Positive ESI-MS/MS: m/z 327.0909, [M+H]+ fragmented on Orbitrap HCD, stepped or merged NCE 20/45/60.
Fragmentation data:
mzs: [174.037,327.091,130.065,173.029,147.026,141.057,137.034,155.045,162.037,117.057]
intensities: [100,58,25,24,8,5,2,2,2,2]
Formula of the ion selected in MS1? C16H15N4O2S+. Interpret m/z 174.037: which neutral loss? C6H7N3O2. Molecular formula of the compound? C16H14N4O2S. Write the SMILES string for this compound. Cn1nc(C(=O)NCc2cccnc2-c2cccs2)ccc1=O.
